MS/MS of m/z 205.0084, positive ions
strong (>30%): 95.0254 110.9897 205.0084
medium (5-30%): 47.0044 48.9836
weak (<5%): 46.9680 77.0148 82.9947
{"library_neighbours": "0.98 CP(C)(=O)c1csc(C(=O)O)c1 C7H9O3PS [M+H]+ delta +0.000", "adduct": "[M+H]+", "formula": "C7H9O3PS", "fragments": "110.9897 C5H3OS+; 47.0044 CH4P+", "smiles": "OC(=O)c1ccc(P(C)(C)=O)s1", "instrument": "Orbitrap ID-X", "collision_energy": "stepped or merged NCE 20/45/60"}
